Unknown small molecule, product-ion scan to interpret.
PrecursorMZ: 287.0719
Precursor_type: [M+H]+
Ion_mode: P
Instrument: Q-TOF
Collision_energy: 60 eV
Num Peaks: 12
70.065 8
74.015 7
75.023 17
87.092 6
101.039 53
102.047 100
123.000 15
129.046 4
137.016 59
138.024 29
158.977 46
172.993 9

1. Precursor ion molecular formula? C13H17Cl2N2O+
2. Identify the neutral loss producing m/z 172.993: C5H10N2O
3. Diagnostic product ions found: 70.065 = pyrrolinium (proline/pyrrolidine immonium)
4. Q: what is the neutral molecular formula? C13H16Cl2N2O
5. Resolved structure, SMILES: c1cc(Cl)c(Cl)c(CCC(=O)N2CCC(N)C2)c1
